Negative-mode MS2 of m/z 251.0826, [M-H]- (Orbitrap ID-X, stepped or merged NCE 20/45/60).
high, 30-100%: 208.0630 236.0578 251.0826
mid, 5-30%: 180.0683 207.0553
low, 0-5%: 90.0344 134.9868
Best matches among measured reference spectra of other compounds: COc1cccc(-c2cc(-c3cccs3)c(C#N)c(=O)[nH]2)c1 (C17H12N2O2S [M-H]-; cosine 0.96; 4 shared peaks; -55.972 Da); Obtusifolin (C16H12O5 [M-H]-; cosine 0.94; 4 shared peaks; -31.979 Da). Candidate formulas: C15H12N2O2 (0.0 ppm), C7H14ClFN6O (-1.1 ppm), C12H13FN2O3 (-4.5 ppm); 11 CHNOPSFCl formulas within 5 ppm. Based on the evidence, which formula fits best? C15H12N2O2. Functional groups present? methoxy; benzene ring; pyrimidine. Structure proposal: COc1cccc(-c2nc(=O)c3ccccc3[nH]2)c1. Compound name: 2-(3-methoxyphenyl)quinazolin-4(3H)-one.
